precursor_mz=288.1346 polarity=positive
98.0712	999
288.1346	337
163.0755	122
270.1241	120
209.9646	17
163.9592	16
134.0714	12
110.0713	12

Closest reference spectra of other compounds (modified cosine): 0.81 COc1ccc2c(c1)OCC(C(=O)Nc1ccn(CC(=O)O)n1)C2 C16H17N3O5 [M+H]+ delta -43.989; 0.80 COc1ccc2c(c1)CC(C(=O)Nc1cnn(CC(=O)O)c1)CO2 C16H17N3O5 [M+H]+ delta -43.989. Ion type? [M+H]+. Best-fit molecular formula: C15H17N3O3. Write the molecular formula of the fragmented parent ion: C15H18N3O3+. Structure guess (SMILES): COc1ccc2c(c1)CC(C(=O)Nc1cc(C)[nH]n1)CO2. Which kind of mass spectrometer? Orbitrap ID-X. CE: NCE 20%.
